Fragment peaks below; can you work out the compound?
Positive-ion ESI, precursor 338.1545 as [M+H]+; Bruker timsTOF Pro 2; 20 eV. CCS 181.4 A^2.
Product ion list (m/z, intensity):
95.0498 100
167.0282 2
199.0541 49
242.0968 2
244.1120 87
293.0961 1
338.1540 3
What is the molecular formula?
C16H23N3O3S
SMILES:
COCc1nc(C(=O)N(CCN(C)C)Cc2ccc(C)o2)cs1
Library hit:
N-[2-(dimethylamino)ethyl]-2-(methoxymethyl)-N-[(5-methylfuran-2-yl)methyl]-1,3-thiazole-4-carboxamide
